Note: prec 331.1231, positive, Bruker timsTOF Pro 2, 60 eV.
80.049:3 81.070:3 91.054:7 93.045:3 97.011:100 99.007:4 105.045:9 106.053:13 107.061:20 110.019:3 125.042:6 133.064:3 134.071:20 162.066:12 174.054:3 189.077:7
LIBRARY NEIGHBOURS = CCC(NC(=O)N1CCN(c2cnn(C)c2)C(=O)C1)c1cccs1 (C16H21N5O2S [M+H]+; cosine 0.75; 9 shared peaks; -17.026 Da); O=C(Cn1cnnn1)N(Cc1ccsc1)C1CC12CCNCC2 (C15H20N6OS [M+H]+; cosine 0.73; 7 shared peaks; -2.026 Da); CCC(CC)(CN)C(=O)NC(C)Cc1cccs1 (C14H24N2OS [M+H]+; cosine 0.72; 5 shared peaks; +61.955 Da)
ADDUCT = [M+H]+
NEUTRAL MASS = 330.1150
FORMULA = C16H18N4O2S
PRECURSOR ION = C16H19N4O2S+
SMILES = Cc1cc(C(=O)NC(C)Cc2cccs2)c2c(=O)[nH]n(C)c2n1
